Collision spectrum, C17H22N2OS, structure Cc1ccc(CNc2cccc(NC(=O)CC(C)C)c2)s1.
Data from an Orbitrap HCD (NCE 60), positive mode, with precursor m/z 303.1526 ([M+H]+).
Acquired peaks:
masses = [111.0259, 121.0756, 67.0539, 57.0696, 95.0488, 78.0460, 109.0757];
heights = [100, 22, 6, 4, 4, 3, 2];
